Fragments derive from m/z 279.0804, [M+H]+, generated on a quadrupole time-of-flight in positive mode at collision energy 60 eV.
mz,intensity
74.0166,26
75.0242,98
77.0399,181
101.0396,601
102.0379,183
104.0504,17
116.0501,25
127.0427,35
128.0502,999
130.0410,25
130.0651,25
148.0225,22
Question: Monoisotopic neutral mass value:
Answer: 278.0725
Question: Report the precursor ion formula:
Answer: C13H15N2O3S+
Question: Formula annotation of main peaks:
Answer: 128.0502 C9H6N+, 77.0399 C6H5+
Question: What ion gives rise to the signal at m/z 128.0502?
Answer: C9H6N+
Question: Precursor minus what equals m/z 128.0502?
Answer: C4H9NO3S
Question: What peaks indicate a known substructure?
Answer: 77.0399 = phenyl
Question: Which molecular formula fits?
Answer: C13H14N2O3S
Question: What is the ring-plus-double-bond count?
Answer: 8
Question: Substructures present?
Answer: alcohol; sulfonamide; benzene ring; pyridine; pyrrolidine
Question: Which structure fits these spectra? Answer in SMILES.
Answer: O=S(=O)(c1cccc2cccnc12)N1CCC(O)C1
Question: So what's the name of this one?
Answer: (3R)-1-(quinoline-8-sulfonyl)pyrrolidin-3-ol
